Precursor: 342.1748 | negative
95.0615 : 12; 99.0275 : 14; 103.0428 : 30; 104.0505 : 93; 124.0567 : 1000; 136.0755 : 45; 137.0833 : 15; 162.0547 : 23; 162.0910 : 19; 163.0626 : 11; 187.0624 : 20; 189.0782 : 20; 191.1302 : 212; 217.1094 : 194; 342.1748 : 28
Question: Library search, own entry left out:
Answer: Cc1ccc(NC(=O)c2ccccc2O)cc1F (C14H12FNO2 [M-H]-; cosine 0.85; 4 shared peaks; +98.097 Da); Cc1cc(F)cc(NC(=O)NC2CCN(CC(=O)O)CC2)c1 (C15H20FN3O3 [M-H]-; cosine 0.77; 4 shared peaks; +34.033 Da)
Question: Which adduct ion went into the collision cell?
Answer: [M-H]-
Question: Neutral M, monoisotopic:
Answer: 343.1808
Question: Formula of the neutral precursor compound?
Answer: C18H22FN5O
Question: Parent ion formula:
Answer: C18H21FN5O-
Question: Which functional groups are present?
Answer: urea, benzene ring, pyrrolidine, pyrimidine, aryl fluoride
Question: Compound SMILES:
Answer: C1CCN(c2nc(C)c(NC(=O)Nc3ccc(C)c(F)c3)c(C)n2)C1
Question: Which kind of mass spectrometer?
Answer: Orbitrap ID-X, MSn scans merged into one pseudo-MS2
Question: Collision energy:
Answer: merged NCE 15/20/40/60
